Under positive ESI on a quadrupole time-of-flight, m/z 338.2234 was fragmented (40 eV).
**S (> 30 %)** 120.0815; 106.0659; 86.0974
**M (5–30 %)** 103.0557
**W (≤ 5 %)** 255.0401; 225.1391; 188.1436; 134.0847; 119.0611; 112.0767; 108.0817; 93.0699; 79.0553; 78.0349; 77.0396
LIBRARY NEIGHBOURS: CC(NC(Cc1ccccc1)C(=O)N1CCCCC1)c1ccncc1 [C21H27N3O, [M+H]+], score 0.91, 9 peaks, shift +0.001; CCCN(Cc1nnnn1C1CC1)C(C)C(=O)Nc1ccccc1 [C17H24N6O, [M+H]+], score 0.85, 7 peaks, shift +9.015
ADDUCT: [M+H]+
NEUTRAL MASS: 337.2154
FORMULA: C21H27N3O
PRECURSOR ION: C21H28N3O+
FRAGMENTS: 225.1391 C15H17N2+; 120.0815 C8H10N+; 106.0659 C7H8N+; 103.0557 C8H7+; 86.0974 C5H12N+; 78.0349 C5H4N+; 77.0396 C6H5+
DIAGNOSTIC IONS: 120.0815 = phenylalanine immonium; 77.0396 = phenyl
SMILES: CC(NC(Cc1ccccc1)C(=O)N1CCCCC1)c1cccnc1
